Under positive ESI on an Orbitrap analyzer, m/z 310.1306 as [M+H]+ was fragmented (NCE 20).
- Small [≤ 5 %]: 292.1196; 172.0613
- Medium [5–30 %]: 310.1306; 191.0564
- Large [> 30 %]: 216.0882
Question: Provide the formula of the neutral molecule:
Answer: C16H15N5O2
Question: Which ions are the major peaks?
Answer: 292.1196 C16H14N5O+, 216.0882 C10H10N5O+
Question: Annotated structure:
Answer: O=C(NCCOc1ccccc1)c1ccc(-n2cccn2)nn1
